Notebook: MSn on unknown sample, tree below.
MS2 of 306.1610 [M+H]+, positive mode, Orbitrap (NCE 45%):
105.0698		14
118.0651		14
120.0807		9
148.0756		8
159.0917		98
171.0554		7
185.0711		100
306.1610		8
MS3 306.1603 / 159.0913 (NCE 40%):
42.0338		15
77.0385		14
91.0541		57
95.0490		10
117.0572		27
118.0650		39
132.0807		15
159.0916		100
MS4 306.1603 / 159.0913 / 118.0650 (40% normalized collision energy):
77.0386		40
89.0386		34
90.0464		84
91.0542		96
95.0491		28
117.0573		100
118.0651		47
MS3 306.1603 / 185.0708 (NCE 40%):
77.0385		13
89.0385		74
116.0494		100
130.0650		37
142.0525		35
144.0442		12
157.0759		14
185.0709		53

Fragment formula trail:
C19H20N3O+, minus C9H9NO gives C10H11N2+, minus C2H3N gives C8H8N+
C19H20N3O+, minus C8H11N gives C11H9N2O+
FORMULA: C19H19N3O
SMILES: Cc1ccc(C)c(NC(=O)c2cc(C)nn2-c2ccccc2)c1
